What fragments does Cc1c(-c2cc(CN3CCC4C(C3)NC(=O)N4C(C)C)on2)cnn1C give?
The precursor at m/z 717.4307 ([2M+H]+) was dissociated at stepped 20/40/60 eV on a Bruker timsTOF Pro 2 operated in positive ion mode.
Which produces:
productMz <- c(359.220, 196.145, 176.083, 331.223)
i <- c(100, 27, 13, 3)
CCS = 253.6
